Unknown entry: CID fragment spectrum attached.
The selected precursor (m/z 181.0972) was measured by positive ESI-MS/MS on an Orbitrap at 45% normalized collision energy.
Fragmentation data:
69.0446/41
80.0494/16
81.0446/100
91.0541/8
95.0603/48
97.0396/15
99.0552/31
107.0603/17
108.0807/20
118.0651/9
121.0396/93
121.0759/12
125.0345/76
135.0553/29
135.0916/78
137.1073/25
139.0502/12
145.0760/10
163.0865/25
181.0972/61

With [M+H]+ as the ion type, we get M = 181.0972 - 1.0073 = 180.0899.
Only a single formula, C9H12N2O2, lies within 5 ppm of the measured mass (+0.3 ppm, RDBE 5).
Peak-by-peak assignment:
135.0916 C8H11N2+, loss of formic acid (or H2O + CO) (CH2O2)
125.0345 C5H5N2O2+, loss of C4H8
121.0396 C6H5N2O+, loss of C3H8O
99.0552 C4H7N2O+, loss of C5H6O
95.0603 C5H7N2+, loss of C4H6O2
81.0446 C4H5N2+, loss of C5H8O2
69.0446 C3H5N2+, loss of C6H8O2
Putative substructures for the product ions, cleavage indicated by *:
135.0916 *c1cnn2c1CC(C)CC2
Identity: 5-methyl-4H,5H,6H,7H-pyrazolo[1,5-a]pyridine-3-carboxylic acid, C9H12N2O2, structure CC1CCn2ncc(C(=O)O)c2C1.
Can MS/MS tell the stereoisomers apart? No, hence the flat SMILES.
